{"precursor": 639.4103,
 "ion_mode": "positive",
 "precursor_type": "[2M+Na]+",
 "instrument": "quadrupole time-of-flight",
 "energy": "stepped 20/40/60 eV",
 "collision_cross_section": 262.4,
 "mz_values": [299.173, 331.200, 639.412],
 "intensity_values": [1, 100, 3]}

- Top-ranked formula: C17H28N2O3
- In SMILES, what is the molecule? COCC(NC(=O)C12CC3CC(C)(CC(C)(C3)C1)C2)C(N)=O
